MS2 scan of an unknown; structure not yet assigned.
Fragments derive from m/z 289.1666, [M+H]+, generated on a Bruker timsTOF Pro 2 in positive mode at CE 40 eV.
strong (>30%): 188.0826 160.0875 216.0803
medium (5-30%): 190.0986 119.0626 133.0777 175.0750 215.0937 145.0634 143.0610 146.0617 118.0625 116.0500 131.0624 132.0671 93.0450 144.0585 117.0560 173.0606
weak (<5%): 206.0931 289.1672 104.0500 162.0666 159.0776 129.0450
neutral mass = 288.1586
precursor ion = C15H21N4O2+
formula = C15H20N4O2
rdbe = 8
smiles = Cn1[nH]c(=O)c2c(C(=O)N(CC)CC)cc(C3CC3)nc21
